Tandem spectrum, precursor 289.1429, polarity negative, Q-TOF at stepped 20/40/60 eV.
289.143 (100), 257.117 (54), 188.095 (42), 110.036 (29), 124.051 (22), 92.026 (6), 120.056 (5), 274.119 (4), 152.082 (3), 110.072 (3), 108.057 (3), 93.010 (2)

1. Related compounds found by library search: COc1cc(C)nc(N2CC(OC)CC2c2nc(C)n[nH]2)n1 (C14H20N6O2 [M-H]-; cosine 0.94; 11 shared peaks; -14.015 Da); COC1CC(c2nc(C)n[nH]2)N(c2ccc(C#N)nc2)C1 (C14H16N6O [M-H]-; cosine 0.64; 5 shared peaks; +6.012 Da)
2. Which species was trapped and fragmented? [M-H]-
3. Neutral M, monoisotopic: 290.1491
4. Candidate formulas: C13H18N6O2 (+3.6 ppm), C10H22ClF3N4 (+5.7 ppm), C18H20F2O (+6.7 ppm), C8H16F2N10 (-8.9 ppm); 21 CHNOPSFCl formulas within 10 ppm
5. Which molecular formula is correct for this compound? C13H18N6O2
6. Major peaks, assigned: 257.117 C12H13N6O-, 124.051 C5H6N3O-, 110.036 C4H4N3O-
7. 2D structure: COc1ccnc(N2CC(OC)CC2c2nc(C)n[nH]2)n1
